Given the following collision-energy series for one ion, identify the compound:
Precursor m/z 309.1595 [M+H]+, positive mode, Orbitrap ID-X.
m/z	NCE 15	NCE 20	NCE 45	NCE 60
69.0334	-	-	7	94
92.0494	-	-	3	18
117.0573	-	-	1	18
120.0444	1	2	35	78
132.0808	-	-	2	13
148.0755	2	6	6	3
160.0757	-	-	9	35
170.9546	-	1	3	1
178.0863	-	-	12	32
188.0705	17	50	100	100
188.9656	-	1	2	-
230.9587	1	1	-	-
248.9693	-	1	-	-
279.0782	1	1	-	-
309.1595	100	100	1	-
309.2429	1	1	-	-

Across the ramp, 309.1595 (C19H21N2O2+) is the base peak at the low end and 188.0705 (C11H10NO2+) at the high end.
1. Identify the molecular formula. C19H20N2O2
2. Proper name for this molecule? 3-[(cyclopropylcarbonyl)amino]-N-ethyl-N-phenylbenzamide
3. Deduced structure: c1(NC(=O)C2CC2)cccc(C(=O)N(CC)c2ccccc2)c1
